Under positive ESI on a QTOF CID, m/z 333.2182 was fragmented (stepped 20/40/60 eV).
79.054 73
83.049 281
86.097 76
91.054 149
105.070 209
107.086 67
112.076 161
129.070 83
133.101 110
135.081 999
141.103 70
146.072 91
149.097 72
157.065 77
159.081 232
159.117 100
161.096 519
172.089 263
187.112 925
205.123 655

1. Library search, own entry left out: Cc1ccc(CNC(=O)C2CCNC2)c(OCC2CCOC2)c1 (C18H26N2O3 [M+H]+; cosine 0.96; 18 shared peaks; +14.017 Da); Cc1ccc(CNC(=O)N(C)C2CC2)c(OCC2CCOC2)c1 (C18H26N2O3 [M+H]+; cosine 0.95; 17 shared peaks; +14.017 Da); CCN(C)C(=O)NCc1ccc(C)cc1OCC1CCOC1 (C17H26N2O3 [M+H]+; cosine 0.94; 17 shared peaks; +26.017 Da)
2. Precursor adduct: [M+H]+
3. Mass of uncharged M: 332.2100
4. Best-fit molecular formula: C19H28N2O3
5. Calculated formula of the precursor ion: C19H29N2O3+
6. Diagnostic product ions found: 91.054 = benzyl/tropylium
7. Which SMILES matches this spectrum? Cc1ccc(CNC(=O)N(C)C2CCC2)c(OCC2CCOC2)c1
8. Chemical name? 3-cyclobutyl-3-methyl-1-({4-methyl-2-[(oxolan-3-yl)methoxy]phenyl}methyl)urea
